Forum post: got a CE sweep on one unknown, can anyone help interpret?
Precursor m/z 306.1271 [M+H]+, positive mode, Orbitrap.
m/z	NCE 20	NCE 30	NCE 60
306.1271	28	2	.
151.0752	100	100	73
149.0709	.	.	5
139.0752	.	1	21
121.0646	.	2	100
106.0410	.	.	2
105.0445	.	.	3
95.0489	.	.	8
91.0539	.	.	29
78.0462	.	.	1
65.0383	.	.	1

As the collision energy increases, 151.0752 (C9H11O2+) gives way to 121.0646 (C8H9O+) as the dominant ion.
Which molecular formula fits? C15H19N3O2S. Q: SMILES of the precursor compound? COc1ccc(CNc2nc(SC)ncc2C)c(OC)c1.
